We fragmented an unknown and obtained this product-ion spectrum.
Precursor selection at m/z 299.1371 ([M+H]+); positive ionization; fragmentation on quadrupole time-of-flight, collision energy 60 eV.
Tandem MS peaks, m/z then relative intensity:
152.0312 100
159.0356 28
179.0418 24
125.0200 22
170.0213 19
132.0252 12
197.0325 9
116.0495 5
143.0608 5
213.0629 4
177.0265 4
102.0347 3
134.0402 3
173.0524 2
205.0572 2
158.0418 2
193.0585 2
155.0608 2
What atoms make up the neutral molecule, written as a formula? C15H17F3N2O. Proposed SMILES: CC1(CO)CCN(c2cc(C#N)ccc2C(F)(F)F)CC1.
